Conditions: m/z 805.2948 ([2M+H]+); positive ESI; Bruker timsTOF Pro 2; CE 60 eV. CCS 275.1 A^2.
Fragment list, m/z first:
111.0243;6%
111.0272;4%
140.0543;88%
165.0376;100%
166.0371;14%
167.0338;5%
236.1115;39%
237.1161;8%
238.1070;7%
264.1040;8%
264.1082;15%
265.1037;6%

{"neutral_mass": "402.1436", "precursor_ion": "C42H53N4O4S4+", "fragments": "264.1040 C14H18NO2S+, 236.1115 C13H18NOS+, 165.0376 C9H9OS+, 140.0543 C7H10NS+, 111.0272 C6H7S+", "formula": "C21H26N2O2S2", "groups": "amide, thiophene", "smiles": "CCCC(NC(=O)c1csc2c1CCCC2)C(=O)N1CCc2sccc2C1"}
